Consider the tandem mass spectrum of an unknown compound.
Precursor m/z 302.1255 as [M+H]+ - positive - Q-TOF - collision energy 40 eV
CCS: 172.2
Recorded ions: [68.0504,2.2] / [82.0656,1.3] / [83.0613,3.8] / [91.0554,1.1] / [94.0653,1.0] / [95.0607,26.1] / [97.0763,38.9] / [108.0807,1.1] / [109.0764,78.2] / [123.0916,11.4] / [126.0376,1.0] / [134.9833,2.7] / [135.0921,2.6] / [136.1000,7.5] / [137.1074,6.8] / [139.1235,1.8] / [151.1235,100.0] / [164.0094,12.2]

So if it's [M+H]+, the molecule itself is 302.1255 - 1.0073 = 301.1182 Da.
formula_candidates=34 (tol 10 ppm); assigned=C12H17F2N5S; error=+3.2 ppm; rdbe=6
Product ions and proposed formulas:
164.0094 C4H4F2N3S+, loss of C8H14N2
151.1235 C9H15N2+, loss of C3H3F2N3S
137.1074 C8H13N2+, loss of C4H5F2N3S
123.0916 C7H11N2+, loss of C5H7F2N3S
97.0763 C5H9N2+, loss of C7H9F2N3S
95.0607 C5H7N2+, loss of C7H11F2N3S
83.0613 C4H7N2+, loss of C8H11F2N3S
Assigned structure Cn1cc(CNc2nnc(C(F)F)s2)c(C(C)(C)C)n1; molecular formula C12H17F2N5S.
